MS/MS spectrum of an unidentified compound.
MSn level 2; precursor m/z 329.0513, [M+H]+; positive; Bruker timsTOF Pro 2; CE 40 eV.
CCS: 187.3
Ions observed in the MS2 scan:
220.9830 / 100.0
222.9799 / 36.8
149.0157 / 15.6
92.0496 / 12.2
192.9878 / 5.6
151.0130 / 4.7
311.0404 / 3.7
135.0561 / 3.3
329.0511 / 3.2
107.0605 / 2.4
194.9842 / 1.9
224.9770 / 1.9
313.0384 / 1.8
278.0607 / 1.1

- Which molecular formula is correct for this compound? C17H13ClN2OS
- Contained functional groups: amide; benzene ring; pyridine; thiophene; aryl chloride
- Annotated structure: O=C(NCc1cccnc1)c1ccc(-c2ccc(Cl)cc2)s1
